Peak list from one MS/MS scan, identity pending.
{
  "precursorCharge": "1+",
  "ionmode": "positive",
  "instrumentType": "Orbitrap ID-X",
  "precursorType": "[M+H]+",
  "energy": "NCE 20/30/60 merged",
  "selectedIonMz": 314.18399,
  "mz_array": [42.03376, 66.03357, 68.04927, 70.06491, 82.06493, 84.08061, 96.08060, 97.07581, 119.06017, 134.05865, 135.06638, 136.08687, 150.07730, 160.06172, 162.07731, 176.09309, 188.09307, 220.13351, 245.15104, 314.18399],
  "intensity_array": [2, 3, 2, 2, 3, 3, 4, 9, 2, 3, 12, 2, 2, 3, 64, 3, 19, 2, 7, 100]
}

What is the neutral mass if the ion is [M+H]+? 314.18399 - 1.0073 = 313.1767 Da.
Considering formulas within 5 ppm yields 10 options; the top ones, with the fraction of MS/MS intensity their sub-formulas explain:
C14H19N9 +1.2 ppm, 98%
C11H20FN9O -2.5 ppm, 84%
C13H23F4N3O -3.2 ppm, 37%
C13H24ClN7 -4.7 ppm, 34%
Going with C14H19N9 here - most fragments fit it, +1.2 ppm off, RDBE 10.
So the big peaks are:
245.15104 C12H17N6+, loss of C2H3N3
188.09307 C9H10N5+, loss of C5H10N4
162.07731 C7H8N5+, loss of C7H12N4
135.06638 C6H7N4+, loss of C8H13N5
97.07581 C5H9N2+, loss of C9H11N7
96.08060 C6H10N+, loss of C8H10N8
82.06493 C5H8N+, loss of C9H12N8
Final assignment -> N-methyl-1-{3-methyl-[1,2,4]triazolo[4,3-b]pyridazin-6-yl}-N-[2-(1H-1,2,3-triazol-1-yl)ethyl]azetidin-3-amine, C14H19N9, Cc1nnc2ccc(N3CC(N(C)CCn4ccnn4)C3)nn12
